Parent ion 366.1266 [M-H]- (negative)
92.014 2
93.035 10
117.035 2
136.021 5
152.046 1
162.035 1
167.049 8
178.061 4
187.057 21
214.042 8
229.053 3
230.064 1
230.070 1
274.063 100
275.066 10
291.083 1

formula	C20H18FN3O3
smiles	COC(=O)c1ccc(NC(C)c2ccc(Oc3ccccc3)c(F)c2)nn1
instrument	Bruker timsTOF Pro 2
collision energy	40 eV
ccs	196.7
